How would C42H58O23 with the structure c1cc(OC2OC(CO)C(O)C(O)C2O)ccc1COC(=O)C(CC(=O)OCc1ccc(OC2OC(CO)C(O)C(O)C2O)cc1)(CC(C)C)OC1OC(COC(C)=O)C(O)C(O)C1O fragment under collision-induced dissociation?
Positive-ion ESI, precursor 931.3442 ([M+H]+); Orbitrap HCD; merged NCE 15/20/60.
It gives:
# +++ over 30%
107.049 [C7H7O+], 205.071 [C8H13O6+]
# ++ 5 to 30%
367.124, 213.091, 85.028 [C4H5O2+], 69.033 [C4H5O+], 95.049, 395.155
